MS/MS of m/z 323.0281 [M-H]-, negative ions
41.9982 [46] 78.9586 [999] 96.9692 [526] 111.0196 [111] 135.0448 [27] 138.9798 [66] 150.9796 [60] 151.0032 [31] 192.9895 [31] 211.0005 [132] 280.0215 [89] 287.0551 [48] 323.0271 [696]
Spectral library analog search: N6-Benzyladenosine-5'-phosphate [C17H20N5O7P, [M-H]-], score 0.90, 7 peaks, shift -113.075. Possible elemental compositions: C9H13N2O9P (-1.5 ppm), C8H16F3N2O2PS2 (+3.3 ppm), C16H11ClF2O3 (-3.4 ppm), C13H5FN8S (+3.7 ppm), C9H16ClF2O6P (+3.9 ppm); 58 CHNOPSFCl formulas within 5 ppm. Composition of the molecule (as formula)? C9H13N2O9P. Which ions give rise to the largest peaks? 280.0215 C8H11NO8P-; 211.0005 C5H8O7P-; 111.0196 C4H3N2O2-; 96.9692 H2O4P-; 78.9586 O3P-. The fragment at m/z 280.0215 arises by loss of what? CHNO. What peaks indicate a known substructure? 96.9692 = dihydrogen phosphate, 78.9586 = metaphosphate, 41.9982 = cyanate. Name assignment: Uridine 5'-monophosphate. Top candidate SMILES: O=c1ccn(C2OC(COP(=O)(O)O)C(O)C2O)c(=O)[nH]1. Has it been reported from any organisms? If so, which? Homo sapiens, Caenorhabditis elegans, Escherichia coli. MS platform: Orbitrap ID-X. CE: merged NCE 20/30/60.
